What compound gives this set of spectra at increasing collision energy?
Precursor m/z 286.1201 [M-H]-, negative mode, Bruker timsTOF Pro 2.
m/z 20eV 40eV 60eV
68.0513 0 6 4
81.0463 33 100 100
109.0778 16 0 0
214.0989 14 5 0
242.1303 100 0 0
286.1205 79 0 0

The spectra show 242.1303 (C14H16N3O-) as the strongest signal at low energy, with 81.0463 (C4H5N2-) taking its place at high energy.
1. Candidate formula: C15H17N3O3
2. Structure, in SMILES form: CCn1nc(C)cc1C(=O)Nc1ccc(C)cc1C(=O)O
